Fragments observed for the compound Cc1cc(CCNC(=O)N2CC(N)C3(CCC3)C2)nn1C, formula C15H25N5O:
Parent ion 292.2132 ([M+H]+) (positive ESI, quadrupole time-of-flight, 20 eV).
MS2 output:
<peaks>
110.0975|0.132
123.0928|0.052
127.1238|0.923
166.0983|1.000
292.2142|0.304
</peaks>
Ion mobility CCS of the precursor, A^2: 174.0
